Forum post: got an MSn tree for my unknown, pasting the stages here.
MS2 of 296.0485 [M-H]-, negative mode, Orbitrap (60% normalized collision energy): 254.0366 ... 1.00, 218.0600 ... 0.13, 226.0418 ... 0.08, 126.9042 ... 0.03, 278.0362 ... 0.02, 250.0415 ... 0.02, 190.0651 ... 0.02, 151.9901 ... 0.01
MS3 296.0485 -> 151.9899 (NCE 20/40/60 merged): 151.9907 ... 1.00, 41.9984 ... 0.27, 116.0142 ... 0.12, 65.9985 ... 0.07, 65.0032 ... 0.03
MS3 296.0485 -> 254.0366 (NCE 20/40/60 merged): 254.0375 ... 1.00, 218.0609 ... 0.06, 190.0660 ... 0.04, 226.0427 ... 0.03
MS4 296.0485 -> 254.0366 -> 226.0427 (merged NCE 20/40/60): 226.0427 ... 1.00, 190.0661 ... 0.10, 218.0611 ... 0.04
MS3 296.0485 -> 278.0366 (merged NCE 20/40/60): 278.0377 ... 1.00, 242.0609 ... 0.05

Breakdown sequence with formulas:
C17H11ClNO2- -(C2H2O)-> C15H9ClNO- -(CO)-> C14H9ClN-
C17H11ClNO2- -(H2O)-> C17H9ClNO-
Formula	C17H12ClNO2
Smiles	c12ccc(Cl)cc1c(-c1ccccc1)c(C(C)=O)c(=O)[nH]2
